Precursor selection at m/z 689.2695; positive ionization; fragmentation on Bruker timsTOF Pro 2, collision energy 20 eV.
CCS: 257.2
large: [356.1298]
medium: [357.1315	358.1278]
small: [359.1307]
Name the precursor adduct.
[2M+Na]+
Neutral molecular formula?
C18H23NO3S
Which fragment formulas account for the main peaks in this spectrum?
356.1298 C18H23NNaO3S+
Rings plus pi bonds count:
8
